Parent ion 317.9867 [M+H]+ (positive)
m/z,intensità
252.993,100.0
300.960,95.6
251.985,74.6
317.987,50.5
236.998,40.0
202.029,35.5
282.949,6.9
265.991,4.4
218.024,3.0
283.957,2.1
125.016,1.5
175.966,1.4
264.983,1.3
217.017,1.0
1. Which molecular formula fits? C11H9Cl2N3O2S
2. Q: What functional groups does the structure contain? aniline nitrogen, sulfonamide, benzene ring, pyridine, aryl chloride
3. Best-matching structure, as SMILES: NS(=O)(=O)c1cccnc1Nc1cccc(Cl)c1Cl
4. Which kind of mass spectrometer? Orbitrap ID-X
5. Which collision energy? NCE 30%
